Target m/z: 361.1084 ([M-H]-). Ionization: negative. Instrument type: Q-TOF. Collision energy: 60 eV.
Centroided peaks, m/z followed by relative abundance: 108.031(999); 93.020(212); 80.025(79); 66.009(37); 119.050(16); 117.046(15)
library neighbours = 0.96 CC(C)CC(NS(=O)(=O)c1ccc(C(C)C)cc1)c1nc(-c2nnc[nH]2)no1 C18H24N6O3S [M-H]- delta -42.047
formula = C15H18N6O3S
fragments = 108.031 C3H2N5-, 66.009 C2N3-
rdbe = 10
smiles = CC(C)(C)C(NS(=O)(=O)c1ccccc1)c1nc(-c2nnc[nH]2)no1
